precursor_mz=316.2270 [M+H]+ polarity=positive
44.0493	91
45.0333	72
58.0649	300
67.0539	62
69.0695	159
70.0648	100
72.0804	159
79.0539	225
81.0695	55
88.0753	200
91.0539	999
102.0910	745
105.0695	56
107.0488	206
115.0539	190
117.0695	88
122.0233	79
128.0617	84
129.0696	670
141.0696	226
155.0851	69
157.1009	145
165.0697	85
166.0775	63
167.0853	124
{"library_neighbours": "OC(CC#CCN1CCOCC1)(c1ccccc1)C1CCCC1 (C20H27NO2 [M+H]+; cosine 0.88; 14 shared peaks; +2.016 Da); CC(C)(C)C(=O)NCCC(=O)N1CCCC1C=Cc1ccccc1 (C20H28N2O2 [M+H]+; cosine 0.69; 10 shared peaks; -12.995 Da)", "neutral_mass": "315.2198", "candidate_formulas": "C20H29NO2 (-0.3 ppm), C10H27F2N7O2 (+0.9 ppm), C15H29F4NO (+3.8 ppm), C17H30FNO3 (-4.0 ppm); 7 CHNOPSFCl formulas within 5 ppm", "formula": "C20H29NO2", "precursor_ion": "C20H30NO2+", "fragments": "141.0696 C11H9+; 129.0696 C10H9+; 107.0488 C7H7O+; 102.0910 C5H12NO+; 91.0539 C7H7+; 88.0753 C4H10NO+; 79.0539 C6H7+; 58.0649 C3H8N+", "smiles": "C(CO)N(CC)CC#CCC(O)(c1ccccc1)C1CCCC1", "instrument": "Orbitrap ID-X", "collision_energy": "NCE 60"}
